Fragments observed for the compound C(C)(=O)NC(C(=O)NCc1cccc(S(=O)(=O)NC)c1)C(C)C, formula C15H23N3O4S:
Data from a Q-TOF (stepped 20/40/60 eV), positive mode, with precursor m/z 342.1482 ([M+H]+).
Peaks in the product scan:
72.081|999
91.054|145
114.092|893
142.086|517
145.012|22
155.017|24
184.043|175
201.071|173
300.138|23
CCS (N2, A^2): 176.2
